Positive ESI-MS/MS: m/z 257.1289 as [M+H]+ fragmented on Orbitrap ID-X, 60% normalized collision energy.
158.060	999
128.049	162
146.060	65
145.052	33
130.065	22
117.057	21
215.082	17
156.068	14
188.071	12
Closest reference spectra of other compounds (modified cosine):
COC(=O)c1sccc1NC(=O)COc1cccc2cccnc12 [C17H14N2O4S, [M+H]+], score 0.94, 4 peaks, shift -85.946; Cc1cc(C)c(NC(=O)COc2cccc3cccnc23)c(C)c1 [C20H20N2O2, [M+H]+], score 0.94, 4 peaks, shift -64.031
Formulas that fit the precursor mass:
C7H18ClFN6O (+0.6 ppm), C15H16N2O2 (+1.7 ppm), C13H21O3P (-4.7 ppm); 10 CHNOPSFCl formulas within 5 ppm
State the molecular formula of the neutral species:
C15H16N2O2
Fragment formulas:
158.060 C10H8NO+; 146.060 C9H8NO+; 145.052 C9H7NO+; 128.049 C9H6N+
What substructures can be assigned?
amide, benzene ring, pyridine
Deduced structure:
CC1CN(C(=O)COc2cccc3cccnc23)C1
